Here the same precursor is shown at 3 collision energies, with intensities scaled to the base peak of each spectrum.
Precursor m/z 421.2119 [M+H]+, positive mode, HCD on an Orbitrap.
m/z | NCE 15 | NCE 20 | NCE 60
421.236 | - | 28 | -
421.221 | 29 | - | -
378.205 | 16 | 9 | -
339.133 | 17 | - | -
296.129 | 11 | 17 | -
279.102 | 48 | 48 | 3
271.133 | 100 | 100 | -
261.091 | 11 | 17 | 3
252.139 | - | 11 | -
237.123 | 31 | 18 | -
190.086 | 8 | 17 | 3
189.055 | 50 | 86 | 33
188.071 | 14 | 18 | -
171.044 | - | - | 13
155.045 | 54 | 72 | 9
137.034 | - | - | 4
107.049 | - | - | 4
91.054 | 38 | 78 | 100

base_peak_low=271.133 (C17H19O3+); base_peak_high=91.054 (C7H7+)
Fragments	378.205 C24H28NO3+; 339.133 C19H19N2O4+; 296.129 C18H18NO3+; 279.102 C18H15O3+; 271.133 C17H19O3+; 261.091 C18H13O2+; 252.139 C17H18NO+; 237.123 C12H17N2O3+
Formula	C25H28N2O4
Name	2-methylcyclopentyl 4-[2-(benzyloxy)phenyl]-6-methyl-2-oxo-1,2,3,4-tetrahydropyrimidine-5-carboxylate
Smiles	CC1=C(C(=O)OC2CCCC2C)C(c2ccccc2OCc2ccccc2)NC(=O)N1
